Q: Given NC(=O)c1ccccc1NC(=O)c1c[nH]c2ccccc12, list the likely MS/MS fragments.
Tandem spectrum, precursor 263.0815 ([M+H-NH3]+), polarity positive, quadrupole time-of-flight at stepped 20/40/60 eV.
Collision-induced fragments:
144.0452:100[C9H6NO+] 263.0825:94[C16H11N2O2+] 116.0504:41[C8H6N+] 146.0247:34[C8H4NO2+] 120.0450:21[C7H6NO+] 89.0391:14[C7H5+] 90.0344:8[C6H4N+] 92.0499:8[C6H6N+]
